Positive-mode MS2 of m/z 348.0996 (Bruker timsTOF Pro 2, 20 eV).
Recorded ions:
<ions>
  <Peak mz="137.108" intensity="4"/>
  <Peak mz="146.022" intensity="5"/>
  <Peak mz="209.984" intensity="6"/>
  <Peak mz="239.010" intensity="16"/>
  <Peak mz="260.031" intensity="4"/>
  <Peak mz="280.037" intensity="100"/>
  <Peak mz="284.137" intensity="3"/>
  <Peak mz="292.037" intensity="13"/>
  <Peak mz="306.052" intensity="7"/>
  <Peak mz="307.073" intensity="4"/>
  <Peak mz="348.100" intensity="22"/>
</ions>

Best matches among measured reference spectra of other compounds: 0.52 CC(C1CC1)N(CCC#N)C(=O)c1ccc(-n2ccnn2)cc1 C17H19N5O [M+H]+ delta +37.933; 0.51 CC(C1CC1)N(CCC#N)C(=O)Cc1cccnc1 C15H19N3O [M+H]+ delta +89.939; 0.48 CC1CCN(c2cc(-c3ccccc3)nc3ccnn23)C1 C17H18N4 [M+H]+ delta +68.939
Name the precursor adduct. [M+H]+
Which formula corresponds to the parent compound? C14H16F3N3O2S
Connectivity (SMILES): CC(C1CC1)N(CCC#N)S(=O)(=O)c1ccc(C(F)(F)F)nc1
